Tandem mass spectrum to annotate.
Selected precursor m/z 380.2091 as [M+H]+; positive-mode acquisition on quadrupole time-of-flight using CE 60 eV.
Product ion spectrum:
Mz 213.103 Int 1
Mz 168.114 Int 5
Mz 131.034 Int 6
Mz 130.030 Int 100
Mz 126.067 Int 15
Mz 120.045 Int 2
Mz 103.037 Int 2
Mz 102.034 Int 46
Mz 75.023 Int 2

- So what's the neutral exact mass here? 379.2008
- What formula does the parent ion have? C21H26N5O2+
- What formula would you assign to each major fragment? 168.114 C8H14N3O+, 130.030 C8H4NO+, 126.067 C5H8N3O+, 102.034 C7H4N+
- Any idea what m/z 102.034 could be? C7H4N+
- Product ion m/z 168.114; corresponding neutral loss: C13H12N2O
- Write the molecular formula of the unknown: C21H25N5O2
- What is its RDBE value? 12
- Functional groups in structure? amide, aniline nitrogen, nitrile, benzene ring, piperidine
- Please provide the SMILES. CC(C)N(C)c1cnn(C2CCCN(C(=O)c3ccc(C#N)cc3)C2)c(=O)c1
